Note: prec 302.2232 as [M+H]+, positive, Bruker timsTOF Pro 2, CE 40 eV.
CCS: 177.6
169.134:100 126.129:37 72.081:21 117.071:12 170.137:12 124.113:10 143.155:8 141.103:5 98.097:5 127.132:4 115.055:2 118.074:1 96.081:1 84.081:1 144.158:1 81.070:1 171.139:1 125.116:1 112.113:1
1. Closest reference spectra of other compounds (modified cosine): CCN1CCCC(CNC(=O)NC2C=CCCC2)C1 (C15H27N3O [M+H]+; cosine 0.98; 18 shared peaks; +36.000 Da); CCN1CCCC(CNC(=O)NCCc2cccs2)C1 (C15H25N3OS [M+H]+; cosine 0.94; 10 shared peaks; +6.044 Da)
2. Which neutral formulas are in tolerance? C18H27N3O (+1.7 ppm), C15H28FN3O2 (-2.1 ppm), C8H25F2N9O (+3.0 ppm); 8 CHNOPSFCl formulas within 10 ppm
3. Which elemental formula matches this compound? C18H27N3O
4. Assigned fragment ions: 169.134 C9H17N2O+, 126.129 C8H16N+, 72.081 C4H10N+
5. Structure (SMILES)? CCN1CCCC(CNC(=O)NC2Cc3ccccc3C2)C1
